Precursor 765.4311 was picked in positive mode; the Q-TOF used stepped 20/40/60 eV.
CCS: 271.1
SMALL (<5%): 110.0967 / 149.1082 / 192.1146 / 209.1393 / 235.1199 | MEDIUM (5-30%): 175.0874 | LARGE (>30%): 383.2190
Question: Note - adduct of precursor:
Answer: [2M+H]+
Question: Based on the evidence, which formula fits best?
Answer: C20H26N6O2
Question: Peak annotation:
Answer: 383.2190 C20H27N6O2+, 175.0874 C10H11N2O+
Question: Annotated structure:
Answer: Cn1c(C2C(C3CC3)CCN2C(=O)NCc2ccnc(C3CC3)c2)n[nH]c1=O
